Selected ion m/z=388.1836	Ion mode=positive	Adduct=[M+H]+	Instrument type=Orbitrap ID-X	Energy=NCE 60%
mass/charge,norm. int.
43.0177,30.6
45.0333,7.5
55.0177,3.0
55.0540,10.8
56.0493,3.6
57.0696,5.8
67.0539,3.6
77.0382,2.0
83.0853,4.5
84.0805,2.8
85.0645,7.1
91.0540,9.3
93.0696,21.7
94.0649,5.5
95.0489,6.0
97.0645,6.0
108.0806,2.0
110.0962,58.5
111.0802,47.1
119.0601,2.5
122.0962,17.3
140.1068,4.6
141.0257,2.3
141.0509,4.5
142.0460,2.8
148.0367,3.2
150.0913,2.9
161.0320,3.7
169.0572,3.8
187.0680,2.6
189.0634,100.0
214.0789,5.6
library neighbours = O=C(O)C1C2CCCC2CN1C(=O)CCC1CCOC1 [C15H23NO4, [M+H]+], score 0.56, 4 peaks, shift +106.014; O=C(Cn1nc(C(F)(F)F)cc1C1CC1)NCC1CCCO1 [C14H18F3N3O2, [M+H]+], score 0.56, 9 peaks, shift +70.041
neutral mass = 387.1770
formula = C18H24F3N3O3
fragments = 189.0634 C8H8F3N2+, 122.0962 C8H12N+, 111.0802 C7H11O+, 110.0962 C7H12N+, 93.0696 C7H9+, 91.0540 C7H7+, 55.0540 C4H7+, 43.0177 C2H3O+
smiles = CC1(C2CCCN(C(=O)Cn3nc(C(F)(F)F)c4c3CCC4)C2)OCCO1
